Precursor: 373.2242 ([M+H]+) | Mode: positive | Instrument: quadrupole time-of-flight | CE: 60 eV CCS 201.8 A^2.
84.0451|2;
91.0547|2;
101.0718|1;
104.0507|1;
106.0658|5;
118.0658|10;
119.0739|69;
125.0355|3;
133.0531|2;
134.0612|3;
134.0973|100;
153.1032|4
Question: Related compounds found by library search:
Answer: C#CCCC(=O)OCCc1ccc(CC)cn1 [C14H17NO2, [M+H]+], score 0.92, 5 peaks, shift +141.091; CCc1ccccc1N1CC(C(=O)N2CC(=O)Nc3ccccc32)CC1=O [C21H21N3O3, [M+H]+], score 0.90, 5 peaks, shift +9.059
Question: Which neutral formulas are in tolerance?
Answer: C20H28N4O3 (+2.1 ppm), C15H34FN2O5P (-5.4 ppm), C16H34ClFN2O4 (-5.9 ppm); 49 CHNOPSFCl formulas within 10 ppm
Question: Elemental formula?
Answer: C20H28N4O3
Question: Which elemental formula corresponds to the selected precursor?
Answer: C20H29N4O3+
Question: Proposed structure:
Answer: CCc1ccccc1NC(=O)CN(C)CC(=O)Nc1cc(C(C)(C)C)no1
Question: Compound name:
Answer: N-(3-tert-butyl-1,2-oxazol-5-yl)-2-({[(2-ethylphenyl)carbamoyl]methyl}(methyl)amino)acetamide
